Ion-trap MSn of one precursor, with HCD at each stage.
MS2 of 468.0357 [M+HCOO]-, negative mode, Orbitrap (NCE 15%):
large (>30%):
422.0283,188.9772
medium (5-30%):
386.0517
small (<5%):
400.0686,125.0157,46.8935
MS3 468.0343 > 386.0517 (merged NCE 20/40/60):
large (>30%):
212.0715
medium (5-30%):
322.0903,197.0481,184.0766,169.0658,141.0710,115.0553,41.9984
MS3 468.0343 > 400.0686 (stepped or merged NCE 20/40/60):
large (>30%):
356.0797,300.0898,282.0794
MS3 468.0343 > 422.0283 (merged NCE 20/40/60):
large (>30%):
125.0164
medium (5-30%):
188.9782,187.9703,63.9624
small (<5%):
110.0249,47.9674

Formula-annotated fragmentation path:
C20H19ClNO6S2- -(CH3ClO2)-> C19H16NO4S2-
C20H19ClNO6S2- -(CH2O2)-> C19H17ClNO4S2-
{"formula": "C19H18ClNO4S2", "smiles": "O=C(NCCc1cccs1)c1ccc(CS(=O)(=O)Cc2ccccc2Cl)o1"}
